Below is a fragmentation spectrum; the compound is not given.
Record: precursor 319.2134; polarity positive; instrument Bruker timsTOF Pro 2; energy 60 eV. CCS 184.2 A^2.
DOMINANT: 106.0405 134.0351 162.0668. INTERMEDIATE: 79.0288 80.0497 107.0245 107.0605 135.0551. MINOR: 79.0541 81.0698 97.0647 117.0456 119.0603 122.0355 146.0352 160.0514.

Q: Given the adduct [M+H]+, what is the neutral mass? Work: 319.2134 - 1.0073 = 318.2061 Da.
Exam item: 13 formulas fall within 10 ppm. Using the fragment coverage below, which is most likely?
C17H26N4O2 +1.7 ppm, 100%
C12H27ClN8 +4.4 ppm, 74%
C15H25F3N4 +9.4 ppm, 82%
For C17H26N4O2, m/z 107.0245 corresponds to C5H3N2O+; C15H25F3N4 offers no such fragment.
Looks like C17H26N4O2 is the answer: fragments fit, +1.7 ppm, RDBE 7.
Reading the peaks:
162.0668 C8H8N3O+, loss of C9H19NO
135.0551 C7H7N2O+, loss of C10H20N2O
134.0351 C6H4N3O+, loss of C11H23NO
122.0355 C5H4N3O+, loss of C12H23NO
107.0605 C6H7N2+, loss of C11H20N2O2
107.0245 C5H3N2O+, loss of C12H24N2O
106.0405 C5H4N3+, loss of C12H23NO2
80.0497 C5H6N+, loss of C12H21N3O2
79.0288 C4H3N2+, loss of C13H24N2O2
Fragments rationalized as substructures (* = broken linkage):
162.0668 *C(=O)Nc1cnc(C2CC2)nc1
122.0355 *C(=O)Nc1cnc(*)nc1
79.0288 *c1cnc(*)nc1
The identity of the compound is CCCN(CC1CCCCO1)C(=O)Nc1cnc(C2CC2)nc1, formula C17H26N4O2.
